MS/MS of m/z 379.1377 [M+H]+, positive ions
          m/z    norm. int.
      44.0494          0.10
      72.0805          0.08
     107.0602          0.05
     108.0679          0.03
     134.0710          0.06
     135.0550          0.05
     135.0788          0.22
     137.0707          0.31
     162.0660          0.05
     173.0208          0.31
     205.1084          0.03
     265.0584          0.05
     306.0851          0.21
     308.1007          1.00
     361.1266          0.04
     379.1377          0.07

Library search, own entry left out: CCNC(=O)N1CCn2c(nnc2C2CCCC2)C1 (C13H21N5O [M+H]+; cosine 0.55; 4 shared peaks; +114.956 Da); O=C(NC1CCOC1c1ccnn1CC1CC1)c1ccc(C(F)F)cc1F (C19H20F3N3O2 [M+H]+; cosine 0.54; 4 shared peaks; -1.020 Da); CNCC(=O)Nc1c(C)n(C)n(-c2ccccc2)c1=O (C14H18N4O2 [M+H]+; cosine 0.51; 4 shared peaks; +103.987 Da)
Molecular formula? C18H17F3N4O2
List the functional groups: amide; urea; benzene ring; pyridine; trifluoromethyl
Structure, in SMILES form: CCN1CCN(c2ccc(NC(=O)c3ccc(C(F)(F)F)cc3)cn2)C1=O
Which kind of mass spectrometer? Orbitrap ID-X
CE: 60% (normalized)
